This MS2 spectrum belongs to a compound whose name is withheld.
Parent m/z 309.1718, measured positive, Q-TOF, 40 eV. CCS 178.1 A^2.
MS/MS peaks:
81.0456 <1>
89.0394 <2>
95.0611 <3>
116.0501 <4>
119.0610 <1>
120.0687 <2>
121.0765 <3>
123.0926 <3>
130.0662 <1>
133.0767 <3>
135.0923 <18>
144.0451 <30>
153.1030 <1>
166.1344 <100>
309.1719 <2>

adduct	[M+H]+
formula	C18H20N4O
smiles	CN(CC1CCc2nccn2C1)C(=O)c1cc2ccccc2[nH]1
